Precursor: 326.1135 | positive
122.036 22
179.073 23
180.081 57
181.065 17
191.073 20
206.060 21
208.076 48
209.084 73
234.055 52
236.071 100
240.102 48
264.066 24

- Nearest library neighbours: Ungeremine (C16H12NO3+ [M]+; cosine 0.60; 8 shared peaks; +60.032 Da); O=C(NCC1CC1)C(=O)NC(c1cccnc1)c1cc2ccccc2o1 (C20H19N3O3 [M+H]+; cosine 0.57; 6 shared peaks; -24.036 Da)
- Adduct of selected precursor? [M+H]+
- Formulas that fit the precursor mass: C17H15N3O4 (-0.1 ppm), C12H16ClN7O2 (+2.5 ppm), C20H14F3N (-5.0 ppm); 29 CHNOPSFCl formulas within 5 ppm
- Chemical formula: C17H15N3O4
- Fragment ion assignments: 122.036 C7H6O2+
- Connectivity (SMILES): COc1ccc(-n2nnc(C(=O)O)c2-c2ccccc2)cc1OC
- Which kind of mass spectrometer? Orbitrap ID-X
- Energy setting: NCE 60
